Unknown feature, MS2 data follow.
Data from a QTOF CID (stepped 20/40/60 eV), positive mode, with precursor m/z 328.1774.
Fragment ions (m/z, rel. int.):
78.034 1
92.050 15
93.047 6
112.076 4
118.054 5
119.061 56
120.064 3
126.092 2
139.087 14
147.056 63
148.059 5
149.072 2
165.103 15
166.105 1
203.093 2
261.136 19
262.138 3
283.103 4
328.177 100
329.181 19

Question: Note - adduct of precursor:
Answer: [M+H]+
Question: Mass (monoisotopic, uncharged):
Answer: 327.1695
Question: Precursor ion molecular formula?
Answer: C17H22N5O2+
Question: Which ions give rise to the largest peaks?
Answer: 165.103 C9H13N2O+; 147.056 C8H7N2O+; 139.087 C7H11N2O+; 119.061 C7H7N2+; 92.050 C6H6N+
Question: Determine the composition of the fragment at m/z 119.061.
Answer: C7H7N2+
Question: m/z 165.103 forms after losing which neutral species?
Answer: C8H9N3O
Question: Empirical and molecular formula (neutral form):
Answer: C17H21N5O2
Question: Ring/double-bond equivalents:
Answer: 10
Question: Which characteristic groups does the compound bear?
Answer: amide, piperidine, pyrimidine
Question: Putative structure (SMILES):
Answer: Cc1nnc(C2CCCN(C(=O)c3cnc(C4CC4)nc3)C2C)o1
